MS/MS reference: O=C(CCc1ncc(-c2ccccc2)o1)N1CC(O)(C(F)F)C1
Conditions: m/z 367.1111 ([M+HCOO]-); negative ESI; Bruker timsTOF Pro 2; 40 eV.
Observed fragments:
Minor (<5%): 92.0517 / 161.0351. Moderate (5-30%): 108.0084 / 119.0519 / 121.0279 / 124.0416 / 160.0401 / 162.0432 / 172.0781 / 175.0512 / 178.0518 / 184.0783 / 214.0866 / 216.0673 / 238.0888 / 283.0884 / 321.0809. Major (>30%): 93.0160 / 102.0358 / 144.0453.
CCS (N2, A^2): 183.2
